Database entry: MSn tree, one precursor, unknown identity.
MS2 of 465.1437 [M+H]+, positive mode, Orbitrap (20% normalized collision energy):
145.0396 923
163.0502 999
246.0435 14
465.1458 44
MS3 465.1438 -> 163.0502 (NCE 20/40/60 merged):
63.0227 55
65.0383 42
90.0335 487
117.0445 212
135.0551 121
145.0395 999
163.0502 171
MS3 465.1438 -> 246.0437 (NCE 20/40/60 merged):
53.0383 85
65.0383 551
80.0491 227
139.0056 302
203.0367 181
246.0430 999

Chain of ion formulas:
C23H22ClN6O3+ -(C15H15ClN4O)-> C8H7N2O2+
C23H22ClN6O3+ -(C11H13N3O2)-> C12H9ClN3O+
formula	C23H21ClN6O3
name	THPP-1
smiles	COCCOc1nc(-c2ccc(Cl)nc2)nc2c1CN(C(=O)c1ncn3ccccc13)CC2
